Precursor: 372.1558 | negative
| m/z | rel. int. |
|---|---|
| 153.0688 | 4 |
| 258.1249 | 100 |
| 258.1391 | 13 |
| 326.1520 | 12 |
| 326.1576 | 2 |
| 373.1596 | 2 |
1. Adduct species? [M+HCOO]-
2. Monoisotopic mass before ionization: 327.1583
3. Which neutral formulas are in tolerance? C18H21N3O3 (-2.1 ppm), C10H23ClFN7O2 (-3.0 ppm), C11H26FN5OS2 (+4.0 ppm), C11H27ClN5O2P (-4.6 ppm), C12H26ClN3O5 (+4.6 ppm); 36 CHNOPSFCl formulas within 10 ppm
4. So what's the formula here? C18H21N3O3
5. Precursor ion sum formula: C19H22N3O5-
6. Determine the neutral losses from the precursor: CH2O2 (formic acid from the adduct) to 326.1520
7. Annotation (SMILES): O=C(NCCc1cccnc1)C1CCCCN1C(=O)c1ccco1
8. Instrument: Bruker timsTOF Pro 2
9. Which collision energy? 20/40/60 eV combined
10. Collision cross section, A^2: 187.4
